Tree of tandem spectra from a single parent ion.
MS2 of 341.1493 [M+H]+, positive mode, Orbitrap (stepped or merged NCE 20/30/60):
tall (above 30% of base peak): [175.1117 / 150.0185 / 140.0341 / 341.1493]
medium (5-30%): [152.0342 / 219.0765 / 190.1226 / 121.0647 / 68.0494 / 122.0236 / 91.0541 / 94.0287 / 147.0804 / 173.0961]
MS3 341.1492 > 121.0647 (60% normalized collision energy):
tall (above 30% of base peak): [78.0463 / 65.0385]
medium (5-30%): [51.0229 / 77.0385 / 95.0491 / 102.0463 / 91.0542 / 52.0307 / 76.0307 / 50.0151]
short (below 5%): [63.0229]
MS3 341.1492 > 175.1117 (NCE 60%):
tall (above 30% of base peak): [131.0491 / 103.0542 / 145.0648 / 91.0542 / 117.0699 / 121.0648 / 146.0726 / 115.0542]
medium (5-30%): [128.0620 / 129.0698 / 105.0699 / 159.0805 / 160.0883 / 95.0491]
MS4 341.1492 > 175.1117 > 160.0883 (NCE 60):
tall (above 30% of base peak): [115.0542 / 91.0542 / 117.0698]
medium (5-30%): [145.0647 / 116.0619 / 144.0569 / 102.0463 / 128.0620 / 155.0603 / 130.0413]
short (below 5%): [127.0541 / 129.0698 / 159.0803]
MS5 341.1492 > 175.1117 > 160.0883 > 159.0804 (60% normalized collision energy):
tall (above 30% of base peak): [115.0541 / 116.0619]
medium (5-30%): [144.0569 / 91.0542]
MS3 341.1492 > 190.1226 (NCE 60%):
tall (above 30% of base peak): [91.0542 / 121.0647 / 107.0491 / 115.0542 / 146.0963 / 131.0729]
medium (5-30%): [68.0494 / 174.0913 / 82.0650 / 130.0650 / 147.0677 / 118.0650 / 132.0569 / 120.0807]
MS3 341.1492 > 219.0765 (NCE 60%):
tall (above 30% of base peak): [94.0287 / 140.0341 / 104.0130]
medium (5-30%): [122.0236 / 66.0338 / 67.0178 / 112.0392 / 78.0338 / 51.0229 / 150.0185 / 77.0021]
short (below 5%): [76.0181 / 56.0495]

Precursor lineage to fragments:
C19H21N2O4+ -(C11H12N2O3)-> C8H9O+
C19H21N2O4+ -(C7H6N2O3)-> C12H15O+ -(CH3)-> C11H12O+ -(H)-> C11H11O+
C19H21N2O4+ -(C7H5NO3)-> C12H16NO+
C19H21N2O4+ -(C8H10O)-> C11H11N2O3+
State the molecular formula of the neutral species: C19H20N2O4
Molecular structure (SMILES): c1(CC2CCCN2C(=O)c2cncc(C(=O)O)c2)cccc(OC)c1
